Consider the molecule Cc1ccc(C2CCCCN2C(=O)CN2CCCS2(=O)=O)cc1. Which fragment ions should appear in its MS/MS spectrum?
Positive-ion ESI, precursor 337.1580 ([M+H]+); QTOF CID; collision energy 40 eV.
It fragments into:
Product m/z:
134.0281 105.0706 159.1180 131.0866 144.0942
relative abundance:
100 15 12 4 2
ion:
[C4H8NO2S+] [C8H9+] [C12H15+] [C10H11+] [C11H12+]
